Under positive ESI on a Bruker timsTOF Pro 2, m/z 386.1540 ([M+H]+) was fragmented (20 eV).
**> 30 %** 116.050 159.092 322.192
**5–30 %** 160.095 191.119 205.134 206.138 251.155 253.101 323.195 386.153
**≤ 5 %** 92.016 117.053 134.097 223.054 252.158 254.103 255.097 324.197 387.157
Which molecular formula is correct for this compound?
C20H23N3O3S
List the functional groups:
amide, nitrile, sulfonamide, benzene ring
Library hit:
2-[N-methyl(4-cyanophenyl)methanesulfonamido]-N-(2,4,6-trimethylphenyl)acetamide
Propose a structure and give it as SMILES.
Cc1cc(C)c(NC(=O)CN(C)S(=O)(=O)Cc2ccc(C#N)cc2)c(C)c1
